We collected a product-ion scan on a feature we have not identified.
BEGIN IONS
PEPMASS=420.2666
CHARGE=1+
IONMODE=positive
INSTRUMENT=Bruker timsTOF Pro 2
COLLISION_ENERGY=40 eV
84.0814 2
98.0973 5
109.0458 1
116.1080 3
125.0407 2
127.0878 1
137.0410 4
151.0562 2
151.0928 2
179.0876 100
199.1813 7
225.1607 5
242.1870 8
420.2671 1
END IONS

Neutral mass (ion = [M+H]+): 420.2666 - 1.0073 = 419.2593 Da.
There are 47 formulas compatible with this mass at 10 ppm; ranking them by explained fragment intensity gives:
C16H34FN9OS +0.5 ppm, 100%
C20H35F2N3O4 -0.6 ppm, 100%
C23H34FN3O3 +2.2 ppm, 100%
C16H31F2N9O2 +5.8 ppm, 100%
C18H32F3N7O -6.5 ppm, 100%
C23H34FN3O3 or C20H35F2N3O4? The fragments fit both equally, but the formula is C23H34FN3O3 (+2.2 ppm, RDBE 8).
Key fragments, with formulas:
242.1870 C12H24N3O2+, loss of C11H11FO
199.1813 C11H23N2O+, loss of C12H12FNO2
179.0876 C11H12FO+, loss of C12H23N3O2
137.0410 C8H6FO+, loss of C15H29N3O2
98.0973 C6H12N+, loss of C17H23FN2O3
Rough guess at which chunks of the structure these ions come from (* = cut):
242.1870 *NC(=O)N1CCC(OCCN2CCCC2)CC1
199.1813 *N1CCC(OCCN2CCCC2)CC1
179.0876 *C1CC(C)(C)Oc2cc(F)ccc21
98.0973 *CCN1CCCC1
Correct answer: CC1(C)CC(NC(=O)N2CCC(OCCN3CCCC3)CC2)c2ccc(F)cc2O1 with formula C23H34FN3O3
